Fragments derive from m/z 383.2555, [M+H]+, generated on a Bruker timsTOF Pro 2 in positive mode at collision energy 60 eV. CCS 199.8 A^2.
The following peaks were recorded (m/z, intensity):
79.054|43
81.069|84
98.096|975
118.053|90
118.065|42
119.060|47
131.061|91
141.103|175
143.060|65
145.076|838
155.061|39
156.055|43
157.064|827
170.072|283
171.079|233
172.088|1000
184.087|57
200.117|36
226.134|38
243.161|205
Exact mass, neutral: 382.2481
Assign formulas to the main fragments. 172.088 C10H10N3+; 145.076 C9H9N2+; 98.096 C6H12N+
Formula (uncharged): C21H30N6O
How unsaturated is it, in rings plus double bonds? 10
Compound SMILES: CC1(C)Cc2c(cnn2-c2ccncc2)CN(C(=O)NC2CCCCNC2)C1
Chemical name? N-(azepan-3-yl)-7,7-dimethyl-1-(pyridin-4-yl)-1H,4H,5H,6H,7H,8H-pyrazolo[4,3-c]azepine-5-carboxamide
